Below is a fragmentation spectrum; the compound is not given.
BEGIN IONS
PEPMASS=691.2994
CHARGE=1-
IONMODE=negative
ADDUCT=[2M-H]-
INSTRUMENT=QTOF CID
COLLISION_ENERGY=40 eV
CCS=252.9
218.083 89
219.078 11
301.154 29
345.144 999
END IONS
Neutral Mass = 346.1529
Formula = C18H22N2O5
Rdbe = 9
Smiles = COCCn1cc(C(=O)N2CCOC(CC(=O)O)C2)c2ccccc21
